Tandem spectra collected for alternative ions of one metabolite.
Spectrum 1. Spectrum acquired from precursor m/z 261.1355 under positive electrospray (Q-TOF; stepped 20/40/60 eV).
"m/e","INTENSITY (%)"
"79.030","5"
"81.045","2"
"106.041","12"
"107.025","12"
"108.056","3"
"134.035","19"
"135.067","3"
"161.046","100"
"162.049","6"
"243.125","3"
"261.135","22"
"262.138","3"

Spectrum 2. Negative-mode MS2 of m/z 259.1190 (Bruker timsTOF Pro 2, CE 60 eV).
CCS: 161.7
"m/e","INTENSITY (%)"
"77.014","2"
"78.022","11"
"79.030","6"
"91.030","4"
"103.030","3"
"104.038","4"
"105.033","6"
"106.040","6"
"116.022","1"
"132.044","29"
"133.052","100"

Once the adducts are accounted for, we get 260.1282 from 261.1355 as [M+H]+, 260.1263 from 259.1190 as [M-H]-.
- Suggest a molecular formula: C13H16N4O2
- Formula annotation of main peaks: from the [M-H]- precursor, 133.052 C6H5N4-, 105.033 C7H5O-, 103.030 C6H3N2-
- Elucidated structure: CC(O)(C(=O)Nc1ccc2nncn2c1)C1CCC1
- Can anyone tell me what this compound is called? 2-cyclobutyl-2-hydroxy-N-{[1,2,4]triazolo[4,3-a]pyridin-6-yl}propanamide
